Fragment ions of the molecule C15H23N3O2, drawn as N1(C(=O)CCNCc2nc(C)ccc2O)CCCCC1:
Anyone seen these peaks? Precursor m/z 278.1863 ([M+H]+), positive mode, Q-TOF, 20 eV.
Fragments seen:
mz[122.061]=0.199 C7H8NO+
mz[139.087]=0.106 C7H11N2O+
mz[140.108]=0.270 C8H14NO+
mz[151.087]=0.195 C8H11N2O+
mz[157.134]=1.000 C8H17N2O+
mz[278.187]=0.572 C15H24N3O2+
CCS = 168.4
